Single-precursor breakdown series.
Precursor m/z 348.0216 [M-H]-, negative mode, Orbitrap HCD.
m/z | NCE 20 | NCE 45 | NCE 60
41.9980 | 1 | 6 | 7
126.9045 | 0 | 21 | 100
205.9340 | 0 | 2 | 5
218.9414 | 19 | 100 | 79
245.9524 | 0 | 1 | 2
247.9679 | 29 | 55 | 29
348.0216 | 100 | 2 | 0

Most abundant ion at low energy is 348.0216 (C11H15IN3O2-); at high energy it is 126.9045 (I-).
Formula: C11H16IN3O2
Smiles: CC(C)(C)OC(=O)N1CCc2nc(I)[nH]c2C1
